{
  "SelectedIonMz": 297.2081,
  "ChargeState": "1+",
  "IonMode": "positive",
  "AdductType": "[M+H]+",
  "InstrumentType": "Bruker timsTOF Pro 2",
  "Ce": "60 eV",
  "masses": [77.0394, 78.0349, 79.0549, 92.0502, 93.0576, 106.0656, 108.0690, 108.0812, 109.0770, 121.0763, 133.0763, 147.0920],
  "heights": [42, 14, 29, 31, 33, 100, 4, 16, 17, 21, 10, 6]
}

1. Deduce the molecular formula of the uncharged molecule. C18H24N4
2. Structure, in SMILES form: Cc1ccnc(NCC2CCN(Cc3cccnc3C)C2)c1
3. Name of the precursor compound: 4-methyl-N-({1-[(2-methylpyridin-3-yl)methyl]pyrrolidin-3-yl}methyl)pyridin-2-amine
